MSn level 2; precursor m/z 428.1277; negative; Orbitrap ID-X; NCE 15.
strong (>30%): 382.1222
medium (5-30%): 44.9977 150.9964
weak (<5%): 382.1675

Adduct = [M+HCOO]-
Candidate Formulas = C20H21N3O3S (-2.3 ppm), C14H26ClN3O5S (+3.5 ppm), C20H18FN3O4 (+3.6 ppm), C16H17N9OS (+4.8 ppm); 59 CHNOPSFCl formulas within 5 ppm
Formula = C20H21N3O3S
Fragments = 382.1222 C20H20N3O3S-, 150.9964 C6H3N2OS-
Neutral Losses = CH2O2 (formic acid from the adduct) to 382.1222
Smiles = O=C(NCCn1cnc2ccsc2c1=O)C1(c2ccccc2)CCOCC1
